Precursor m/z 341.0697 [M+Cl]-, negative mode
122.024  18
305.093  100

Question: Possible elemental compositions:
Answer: C18H14N2O3 (-0.5 ppm), C14H18F3O2P (+2.1 ppm), C13H15ClN6O (+2.3 ppm), C9H20ClFN2O6 (+3.0 ppm), C11H20ClN4O2P (-3.1 ppm); 25 CHNOPSFCl formulas within 5 ppm
Question: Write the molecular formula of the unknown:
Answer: C18H14N2O3
Question: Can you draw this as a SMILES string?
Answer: O=C(COC(=O)c1cccnc1)Nc1ccc2ccccc2c1
Question: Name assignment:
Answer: 2-(naphthalen-2-ylamino)-2-oxoethyl pyridine-3-carboxylate
Question: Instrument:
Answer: Orbitrap ID-X
Question: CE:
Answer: NCE 15
